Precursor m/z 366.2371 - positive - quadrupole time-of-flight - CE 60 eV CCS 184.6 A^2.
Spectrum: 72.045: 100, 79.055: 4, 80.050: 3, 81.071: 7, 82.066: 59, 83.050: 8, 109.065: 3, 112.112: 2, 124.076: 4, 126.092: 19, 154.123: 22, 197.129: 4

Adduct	[M+H]+
Formula	C17H30F3N3O2
Smiles	CN(C)C(=O)CC1CCN(C(=O)NC(CC(C)(C)C)C(F)(F)F)CC1
